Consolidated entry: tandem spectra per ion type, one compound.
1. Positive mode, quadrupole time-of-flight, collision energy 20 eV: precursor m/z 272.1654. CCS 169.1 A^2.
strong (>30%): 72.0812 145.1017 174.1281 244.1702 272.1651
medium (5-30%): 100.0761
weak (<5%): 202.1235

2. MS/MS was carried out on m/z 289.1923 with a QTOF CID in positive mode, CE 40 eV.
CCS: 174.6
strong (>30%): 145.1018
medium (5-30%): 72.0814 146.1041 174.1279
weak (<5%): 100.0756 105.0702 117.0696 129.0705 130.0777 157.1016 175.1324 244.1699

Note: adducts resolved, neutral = 288.1847 from 272.1654 as [M+H-NH3]+; 288.1850 from 289.1923 as [M+H]+.
Question: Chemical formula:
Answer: C17H24N2O2
Question: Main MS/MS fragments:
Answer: from the [M+H-NH3]+ precursor, 244.1702 C16H22NO+; 174.1281 C12H16N+; 145.1017 C11H13+; 100.0761 C5H10NO+; 72.0812 C4H10N+
Question: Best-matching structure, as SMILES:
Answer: C(N)(=O)C(C)(C)CNC(=O)Cc1ccc2c(c1)CCCC2
